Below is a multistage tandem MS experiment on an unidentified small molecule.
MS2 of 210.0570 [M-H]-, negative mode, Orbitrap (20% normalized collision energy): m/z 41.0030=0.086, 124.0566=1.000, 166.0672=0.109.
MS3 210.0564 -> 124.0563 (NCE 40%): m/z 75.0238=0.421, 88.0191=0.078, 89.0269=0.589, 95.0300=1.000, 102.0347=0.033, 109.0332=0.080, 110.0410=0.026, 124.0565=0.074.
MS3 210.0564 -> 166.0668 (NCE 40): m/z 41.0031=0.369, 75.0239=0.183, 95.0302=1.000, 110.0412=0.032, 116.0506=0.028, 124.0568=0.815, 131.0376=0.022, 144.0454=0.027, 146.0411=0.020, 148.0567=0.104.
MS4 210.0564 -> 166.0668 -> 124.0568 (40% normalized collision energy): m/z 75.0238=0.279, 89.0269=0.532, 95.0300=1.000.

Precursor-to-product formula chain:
C10H9FNO3- -(C3H2O3)-> C7H7FN-
C10H9FNO3- -(CO2)-> C9H9FNO- -(C2H2O)-> C7H7FN-
Neutral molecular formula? C10H10FNO3
SMILES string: CC(=O)N(C)c1c(F)cccc1C(=O)O
